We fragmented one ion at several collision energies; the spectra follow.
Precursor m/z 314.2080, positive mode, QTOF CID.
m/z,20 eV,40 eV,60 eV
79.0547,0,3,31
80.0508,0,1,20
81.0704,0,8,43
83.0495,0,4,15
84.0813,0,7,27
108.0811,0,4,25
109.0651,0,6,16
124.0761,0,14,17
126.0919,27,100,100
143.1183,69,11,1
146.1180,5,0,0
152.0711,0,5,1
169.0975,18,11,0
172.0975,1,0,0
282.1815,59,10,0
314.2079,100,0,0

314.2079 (C15H28N3O4+) rules the low-energy spectrum, and 126.0919 (C7H12NO+) rules the high-energy one.
Selected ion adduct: [M+H]+. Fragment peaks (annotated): 282.1815 C14H24N3O3+; 169.0975 C8H13N2O2+; 143.1183 C7H15N2O+; 126.0919 C7H12NO+; 124.0761 C7H10NO+; 109.0651 C7H9O+; 108.0811 C7H10N+; 84.0813 C5H10N+. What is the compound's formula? C15H27N3O4. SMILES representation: COCC(NC(=O)N1CCCC(CC(N)=O)C1)C1CCCO1.
